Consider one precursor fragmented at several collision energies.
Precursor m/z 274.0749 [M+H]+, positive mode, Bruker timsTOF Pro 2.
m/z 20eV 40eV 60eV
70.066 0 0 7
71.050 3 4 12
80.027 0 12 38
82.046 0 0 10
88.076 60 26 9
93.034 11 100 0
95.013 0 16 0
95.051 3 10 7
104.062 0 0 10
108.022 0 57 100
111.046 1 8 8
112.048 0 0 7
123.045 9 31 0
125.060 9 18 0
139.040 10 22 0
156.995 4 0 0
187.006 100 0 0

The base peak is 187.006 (C7H7O4S+) when the collision energy is low and 108.022 (C6H4O2+) when it is high.
Fragments: 187.006 C7H7O4S+; 125.060 C7H9O2+; 123.045 C7H7O2+; 108.022 C6H4O2+; 93.034 C6H5O+; 88.076 C4H10NO+; 80.027 C5H4O+; 71.050 C4H7O+
Formula: C11H15NO5S
Smiles: Oc1cccc(OC)c1S(=O)(=O)NC1CCOC1
